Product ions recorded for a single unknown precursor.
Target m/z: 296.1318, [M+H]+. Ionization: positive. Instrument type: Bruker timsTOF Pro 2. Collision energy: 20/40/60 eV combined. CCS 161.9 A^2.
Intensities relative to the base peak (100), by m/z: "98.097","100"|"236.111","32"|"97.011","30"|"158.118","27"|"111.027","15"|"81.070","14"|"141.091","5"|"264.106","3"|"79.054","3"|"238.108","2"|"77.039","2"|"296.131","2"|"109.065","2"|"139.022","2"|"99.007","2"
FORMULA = C15H21NO3S
SMILES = COC(=O)C1(NC(=O)CCc2ccsc2)CCCCC1
